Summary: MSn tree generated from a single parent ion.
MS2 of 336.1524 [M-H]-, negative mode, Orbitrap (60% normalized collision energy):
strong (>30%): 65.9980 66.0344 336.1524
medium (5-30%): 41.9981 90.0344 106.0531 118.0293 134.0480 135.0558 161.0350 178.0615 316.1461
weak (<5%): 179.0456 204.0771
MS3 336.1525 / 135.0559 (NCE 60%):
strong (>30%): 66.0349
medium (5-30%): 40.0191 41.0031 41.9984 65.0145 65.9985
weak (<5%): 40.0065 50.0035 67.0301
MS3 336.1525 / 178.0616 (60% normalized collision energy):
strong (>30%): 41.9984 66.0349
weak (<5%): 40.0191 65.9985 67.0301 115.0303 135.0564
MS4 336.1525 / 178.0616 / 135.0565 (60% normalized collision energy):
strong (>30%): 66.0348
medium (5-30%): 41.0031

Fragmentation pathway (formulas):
C17H20F2N3O2-, minus C10H13F2NO gives C7H7N2O-
C17H20F2N3O2-, minus C9H12F2 gives C8H8N3O2-, minus CHNO gives C7H7N2O-
Formula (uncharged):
C17H21F2N3O2
What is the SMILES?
O=C(c1cnc(C2CC2)[nH]c1=O)N1C2CCC1CC(CC(F)F)C2
